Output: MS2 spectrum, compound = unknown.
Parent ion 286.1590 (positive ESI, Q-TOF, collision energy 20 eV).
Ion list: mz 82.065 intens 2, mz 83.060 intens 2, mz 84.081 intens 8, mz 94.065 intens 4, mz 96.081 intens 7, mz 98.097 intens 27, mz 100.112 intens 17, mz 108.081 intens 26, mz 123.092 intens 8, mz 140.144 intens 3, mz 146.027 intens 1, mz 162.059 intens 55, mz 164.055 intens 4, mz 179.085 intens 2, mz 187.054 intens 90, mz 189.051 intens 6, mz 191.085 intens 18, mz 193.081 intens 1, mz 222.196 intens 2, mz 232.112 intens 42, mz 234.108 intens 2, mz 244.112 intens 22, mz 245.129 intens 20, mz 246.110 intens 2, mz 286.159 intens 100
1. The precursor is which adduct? [M+H]+
2. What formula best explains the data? C13H23N3O2S
3. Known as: 3-[(cyclopropylmethyl)[(3-methylpiperidin-1-yl)sulfonyl]amino]propanenitrile
4. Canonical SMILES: N(CCC#N)(CC1CC1)S(=O)(=O)N1CCCC(C)C1
